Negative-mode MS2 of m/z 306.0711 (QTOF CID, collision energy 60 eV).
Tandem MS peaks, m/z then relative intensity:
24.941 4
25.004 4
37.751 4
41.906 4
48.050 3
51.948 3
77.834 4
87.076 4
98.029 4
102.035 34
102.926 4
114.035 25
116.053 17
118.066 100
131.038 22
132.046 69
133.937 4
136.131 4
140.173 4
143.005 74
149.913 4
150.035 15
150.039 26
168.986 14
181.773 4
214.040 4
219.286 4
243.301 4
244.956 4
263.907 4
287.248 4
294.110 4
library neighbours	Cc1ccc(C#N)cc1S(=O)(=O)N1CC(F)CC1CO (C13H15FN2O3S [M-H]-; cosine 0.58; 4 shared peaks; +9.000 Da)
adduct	[M-H]-
neutral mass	307.0775
formula	C16H15ClFNO2
smiles	Cc1ccc(CO)cc1NC(=O)Cc1ccc(F)cc1Cl
name	2-(2-chloro-4-fluorophenyl)-N-[5-(hydroxymethyl)-2-methylphenyl]acetamide
